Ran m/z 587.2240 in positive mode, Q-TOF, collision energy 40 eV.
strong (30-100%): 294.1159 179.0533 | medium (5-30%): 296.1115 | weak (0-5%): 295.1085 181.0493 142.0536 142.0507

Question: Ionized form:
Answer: [2M+H]+
Question: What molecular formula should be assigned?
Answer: C15H19NO3S
Question: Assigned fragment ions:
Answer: 294.1159 C15H20NO3S+; 179.0533 C10H11OS+
Question: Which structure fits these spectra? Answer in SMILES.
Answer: CC1CCc2sc(C(=O)N3CCC(C(=O)O)C3)cc2C1
